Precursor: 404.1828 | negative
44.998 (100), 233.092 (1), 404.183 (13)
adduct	[M+HCOO]-
candidate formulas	C19H25N3O4 (+0.3 ppm), C17H27F2N3OS (+0.9 ppm), C12H25N9O2S (-1.7 ppm), C12H31ClN5O3P (-2.0 ppm), C18H30ClNO4 (-4.8 ppm); 25 CHNOPSFCl formulas within 5 ppm
formula	C19H25N3O4
smiles	C1(NC(=O)NCC2CC(=O)N(c3ccc4c(c3)OCO4)C2)CCCCC1
instrument	Orbitrap ID-X, MSn scans merged into one pseudo-MS2
collision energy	merged NCE 15/20/40/60
